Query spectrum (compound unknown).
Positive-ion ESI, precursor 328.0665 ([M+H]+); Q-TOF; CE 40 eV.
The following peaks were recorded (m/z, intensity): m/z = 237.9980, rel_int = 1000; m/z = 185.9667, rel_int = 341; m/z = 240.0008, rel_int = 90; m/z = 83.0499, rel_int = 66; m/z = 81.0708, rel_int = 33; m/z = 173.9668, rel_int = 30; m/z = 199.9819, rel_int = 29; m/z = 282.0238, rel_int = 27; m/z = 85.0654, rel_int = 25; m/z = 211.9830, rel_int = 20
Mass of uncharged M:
327.0582
Peak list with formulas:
237.9980 C9H9BrN3+, 185.9667 C5H5BrN3+, 83.0499 C5H7O+, 81.0708 C6H9+
Formula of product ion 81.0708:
C6H9+
Formula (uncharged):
C13H18BrN3O2
SMILES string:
n1cc(Br)cnc1N1CCC(CC(=O)OCC)CC1
